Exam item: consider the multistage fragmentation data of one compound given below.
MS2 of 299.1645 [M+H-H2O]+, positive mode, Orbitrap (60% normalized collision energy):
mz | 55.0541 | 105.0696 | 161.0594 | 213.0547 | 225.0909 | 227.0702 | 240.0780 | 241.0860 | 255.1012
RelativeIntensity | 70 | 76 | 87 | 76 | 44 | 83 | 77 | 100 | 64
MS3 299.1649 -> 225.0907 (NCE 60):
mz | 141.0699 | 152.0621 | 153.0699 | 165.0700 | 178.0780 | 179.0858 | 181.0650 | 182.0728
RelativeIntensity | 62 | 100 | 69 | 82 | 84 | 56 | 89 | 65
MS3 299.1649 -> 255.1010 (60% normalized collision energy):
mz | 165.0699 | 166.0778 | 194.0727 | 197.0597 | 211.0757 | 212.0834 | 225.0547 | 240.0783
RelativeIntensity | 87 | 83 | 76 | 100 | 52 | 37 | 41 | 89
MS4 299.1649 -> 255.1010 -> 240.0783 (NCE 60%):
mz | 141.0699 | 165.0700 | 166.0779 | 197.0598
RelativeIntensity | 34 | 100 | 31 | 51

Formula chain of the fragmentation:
C19H23O3+ -(C4H10O)-> C15H13O2+
C19H23O3+ -(C3H8)-> C16H15O3+ -(CH3)-> C15H12O3+
Q: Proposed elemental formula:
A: C19H24O4
Q: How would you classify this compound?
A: Organooxygen compounds / Carbonyl compounds
Q: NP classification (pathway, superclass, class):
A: Polyketides > Aromatic polyketides
Q: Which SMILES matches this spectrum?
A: CCC(C)C=C(C)C=CC(=O)Cc1cc(O)c(C)c(O)c1C=O
Q: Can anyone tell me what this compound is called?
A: 6-[(3E,5E,7S)-5,7-dimethyl-2-oxonona-3,5-dienyl]-2,4-dihydroxy-3-methylbenzaldehyde
